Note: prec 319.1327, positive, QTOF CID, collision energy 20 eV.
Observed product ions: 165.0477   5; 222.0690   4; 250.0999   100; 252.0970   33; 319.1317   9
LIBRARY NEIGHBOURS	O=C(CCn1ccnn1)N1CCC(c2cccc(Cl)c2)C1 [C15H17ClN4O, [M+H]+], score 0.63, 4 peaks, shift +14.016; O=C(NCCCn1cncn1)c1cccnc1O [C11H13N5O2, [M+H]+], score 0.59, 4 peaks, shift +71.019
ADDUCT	[M+H]+
NEUTRAL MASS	318.1247
FORMULA	C16H19ClN4O
PRECURSOR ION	C16H20ClN4O+
FRAGMENTS	250.0999 C14H17ClNO+, 222.0690 C12H13ClNO+, 165.0477 C10H10Cl+
SMILES	O=C(NCCCn1cncn1)C1(c2cccc(Cl)c2)CCC1
NAME	1-(3-chlorophenyl)-N-[3-(1H-1,2,4-triazol-1-yl)propyl]cyclobutane-1-carboxamide
